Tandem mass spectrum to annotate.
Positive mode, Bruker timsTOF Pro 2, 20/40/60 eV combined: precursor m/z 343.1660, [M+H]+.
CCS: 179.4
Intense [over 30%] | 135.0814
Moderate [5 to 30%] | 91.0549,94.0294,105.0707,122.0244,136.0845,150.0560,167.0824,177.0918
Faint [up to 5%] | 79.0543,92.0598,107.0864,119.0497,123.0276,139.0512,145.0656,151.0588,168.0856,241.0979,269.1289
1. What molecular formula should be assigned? C19H22N2O4
2. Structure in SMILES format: C(=O)(CC(NC(=O)c1cccnc1OCC)c1ccc(C)cc1)OC
